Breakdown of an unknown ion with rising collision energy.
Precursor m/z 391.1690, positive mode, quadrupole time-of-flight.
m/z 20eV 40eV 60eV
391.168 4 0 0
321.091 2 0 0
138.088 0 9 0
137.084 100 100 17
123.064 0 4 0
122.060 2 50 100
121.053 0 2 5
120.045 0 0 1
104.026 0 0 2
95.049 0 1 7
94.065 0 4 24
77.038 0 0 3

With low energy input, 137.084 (C8H11NO+) is the prominent product ion; with high energy input, 122.060 (C7H8NO+) is.
- Which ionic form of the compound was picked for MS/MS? [M+H]+
- Candidate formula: C20H26N2O4S
- Can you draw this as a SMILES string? CCC(C)(C)NC(=O)c1ccc(S(=O)(=O)N(C)c2ccccc2OC)cc1
